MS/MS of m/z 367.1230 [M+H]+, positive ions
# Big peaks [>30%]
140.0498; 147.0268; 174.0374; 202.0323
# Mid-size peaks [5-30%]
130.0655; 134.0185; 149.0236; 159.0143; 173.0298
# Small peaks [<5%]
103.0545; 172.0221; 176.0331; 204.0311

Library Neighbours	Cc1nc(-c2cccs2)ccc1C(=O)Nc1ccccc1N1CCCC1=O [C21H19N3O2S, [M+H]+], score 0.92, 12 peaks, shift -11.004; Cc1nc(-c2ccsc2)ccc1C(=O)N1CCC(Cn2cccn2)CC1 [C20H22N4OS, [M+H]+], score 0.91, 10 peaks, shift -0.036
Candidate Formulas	C19H18N4O2S (+1.8 ppm), C15H24Cl2F4O (+4.6 ppm), C14H18F4N4OS (+5.4 ppm); 123 CHNOPSFCl formulas within 10 ppm
Formula	C19H18N4O2S
Fragments	202.0323 C11H8NOS+; 174.0374 C10H8NS+; 173.0298 C10H7NS+; 159.0143 C9H5NS+
Smiles	c1cc(C(=O)Nc2ccc(CNC(N)=O)cc2)c(C)nc1-c1cccs1
Instrument	Bruker timsTOF Pro 2
Collision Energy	60 eV
Ccs	178.7
